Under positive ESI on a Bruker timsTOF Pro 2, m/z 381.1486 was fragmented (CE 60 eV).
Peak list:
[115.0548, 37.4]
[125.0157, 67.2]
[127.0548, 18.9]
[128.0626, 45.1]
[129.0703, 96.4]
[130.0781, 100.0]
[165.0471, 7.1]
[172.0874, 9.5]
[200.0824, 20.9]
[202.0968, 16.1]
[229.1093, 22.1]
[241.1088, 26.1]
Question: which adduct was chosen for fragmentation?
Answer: [M+H]+
Question: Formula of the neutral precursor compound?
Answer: C21H21ClN4O
Question: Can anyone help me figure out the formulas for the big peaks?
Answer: 241.1088 C13H13N4O+; 200.0824 C11H10N3O+; 130.0781 C10H10+; 129.0703 C10H9+; 128.0626 C10H8+; 127.0548 C10H7+; 125.0157 C7H6Cl+; 115.0548 C9H7+
Question: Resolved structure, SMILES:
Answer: c1(N2CCCC2c2ccc(Cl)cc2)ccc(-c2nc(CC)cc(=O)[nH]2)cn1
